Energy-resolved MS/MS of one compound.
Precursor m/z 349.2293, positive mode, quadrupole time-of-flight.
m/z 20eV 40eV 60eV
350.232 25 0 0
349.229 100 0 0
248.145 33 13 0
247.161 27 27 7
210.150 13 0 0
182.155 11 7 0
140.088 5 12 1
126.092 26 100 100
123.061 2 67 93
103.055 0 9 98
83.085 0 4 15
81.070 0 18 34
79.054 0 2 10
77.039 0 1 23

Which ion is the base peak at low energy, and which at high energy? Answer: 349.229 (C20H30FN2O2+) and 126.092 (C7H12NO+), respectively.
ADDUCT	[M+H]+
FRAGMENTS	248.145 C15H19FNO+, 247.161 C15H20FN2+, 210.150 C12H20NO2+, 182.155 C11H20NO+, 140.088 C8H11FN+, 126.092 C7H12NO+, 123.061 C8H8F+, 103.055 C8H7+
FORMULA	C20H29FN2O2
SMILES	CC(C)(C)C(=O)NC1CCC(C(=O)NCCc2cccc(F)c2)CC1
